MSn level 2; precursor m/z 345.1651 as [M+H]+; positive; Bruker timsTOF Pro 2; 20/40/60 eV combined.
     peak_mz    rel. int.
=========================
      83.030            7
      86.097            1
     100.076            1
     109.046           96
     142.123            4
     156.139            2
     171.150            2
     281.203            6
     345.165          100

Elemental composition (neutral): C16H25FN2O3S. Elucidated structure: c1(F)ccc(CS(=O)(=O)NCC2CN(CC(C)C)CCO2)cc1.
